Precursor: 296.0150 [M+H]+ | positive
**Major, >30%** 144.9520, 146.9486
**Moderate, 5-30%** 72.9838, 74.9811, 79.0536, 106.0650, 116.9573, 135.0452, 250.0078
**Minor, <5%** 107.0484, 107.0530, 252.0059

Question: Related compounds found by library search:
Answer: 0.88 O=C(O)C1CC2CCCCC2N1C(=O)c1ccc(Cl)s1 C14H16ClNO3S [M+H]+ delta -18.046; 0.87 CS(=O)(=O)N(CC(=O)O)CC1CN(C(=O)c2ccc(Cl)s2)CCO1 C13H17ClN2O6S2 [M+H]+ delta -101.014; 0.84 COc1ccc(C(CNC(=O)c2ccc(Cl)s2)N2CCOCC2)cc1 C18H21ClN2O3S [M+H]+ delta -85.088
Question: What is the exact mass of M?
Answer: 295.0070
Question: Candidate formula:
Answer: C13H10ClNO3S
Question: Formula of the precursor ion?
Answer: C13H11ClNO3S+
Question: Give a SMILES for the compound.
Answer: c1cccc(C(NC(=O)c2ccc(Cl)s2)C(=O)O)c1
Question: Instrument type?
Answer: Bruker timsTOF Pro 2
Question: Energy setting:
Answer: 20/40/60 eV combined
Question: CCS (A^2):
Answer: 162.2
